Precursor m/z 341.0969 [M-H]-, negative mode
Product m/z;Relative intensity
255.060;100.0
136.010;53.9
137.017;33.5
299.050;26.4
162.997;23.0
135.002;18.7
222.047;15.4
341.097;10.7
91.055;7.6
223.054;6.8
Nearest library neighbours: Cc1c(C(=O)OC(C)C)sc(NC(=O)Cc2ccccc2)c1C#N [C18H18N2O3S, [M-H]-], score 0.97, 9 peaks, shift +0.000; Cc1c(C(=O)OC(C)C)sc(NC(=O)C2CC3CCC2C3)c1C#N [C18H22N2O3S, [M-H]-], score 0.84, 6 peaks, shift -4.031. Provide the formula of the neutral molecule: C18H18N2O3S. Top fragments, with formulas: 223.054 C10H11N2O2S-, 222.047 C10H10N2O2S-, 137.017 C6H5N2S-, 136.010 C6H4N2S-, 135.002 C6H3N2S-, 91.055 C7H7-. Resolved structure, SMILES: CC1=C(C(=O)OCc2ccccc2)C(c2ccsc2)NC(=O)N1C. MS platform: Orbitrap ID-X. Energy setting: NCE 45.
